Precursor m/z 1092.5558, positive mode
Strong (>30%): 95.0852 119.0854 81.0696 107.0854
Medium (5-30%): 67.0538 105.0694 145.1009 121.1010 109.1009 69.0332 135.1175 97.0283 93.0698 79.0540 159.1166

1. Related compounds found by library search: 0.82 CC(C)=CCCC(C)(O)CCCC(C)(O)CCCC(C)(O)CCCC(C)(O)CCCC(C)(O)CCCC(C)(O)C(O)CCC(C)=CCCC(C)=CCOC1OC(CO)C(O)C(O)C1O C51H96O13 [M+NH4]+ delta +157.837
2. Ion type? [M+NH4]+
3. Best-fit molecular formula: C52H82O23
4. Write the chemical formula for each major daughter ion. 97.0283 C5H5O2+, 81.0696 C6H9+, 69.0332 C4H5O+, 67.0538 C5H7+
5. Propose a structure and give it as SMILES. CC1(C)CCC2(C(=O)OC3OC(CO)C(O)C(O)C3O)C(O)CC3(C)C(=CCC4C5(C)CCC(OC6OC(C(=O)O)C(OC7OCC(O)C(O)C7O)C(OC7OCC(O)(CO)C7O)C6O)C(C)(C)C5CCC43C)C2C1
6. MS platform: Orbitrap ID-X
7. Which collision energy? NCE 60%
